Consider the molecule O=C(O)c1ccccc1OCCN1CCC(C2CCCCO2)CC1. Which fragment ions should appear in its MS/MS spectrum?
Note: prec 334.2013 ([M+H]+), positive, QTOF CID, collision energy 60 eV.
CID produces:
# peak_mz, I, assignment
108.082, 999, C7H10N+
110.097, 602, C7H12N+
121.029, 528, C7H5O2+
82.065, 423, C5H8N+
196.170, 419, C12H22NO+
77.039, 366, C6H5+
91.055, 364, C7H7+
122.097, 363, C8H12N+
CCS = 180.2
